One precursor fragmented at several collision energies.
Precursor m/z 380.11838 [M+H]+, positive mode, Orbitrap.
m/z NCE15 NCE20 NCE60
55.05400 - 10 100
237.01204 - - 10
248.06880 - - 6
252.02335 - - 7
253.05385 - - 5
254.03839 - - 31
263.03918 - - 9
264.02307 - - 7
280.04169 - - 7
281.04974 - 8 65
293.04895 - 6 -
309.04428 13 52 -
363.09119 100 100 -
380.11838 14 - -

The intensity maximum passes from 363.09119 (C19H15N4O2S+) at low energy to 55.05400 (C4H7+) at high energy.
What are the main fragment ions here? 363.09119 C19H15N4O2S+, 309.04428 C15H9N4O2S+, 281.04974 C14H9N4OS+, 55.05400 C4H7+
Which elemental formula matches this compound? C19H17N5O2S
Q: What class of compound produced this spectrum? Pyridines and derivatives / Phenylpyridines
Connectivity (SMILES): N#Cc1c(N)nc(SCC(N)=O)c(C#N)c1-c1ccc(OCC2CC2)cc1
Name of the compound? BAY 60-6583
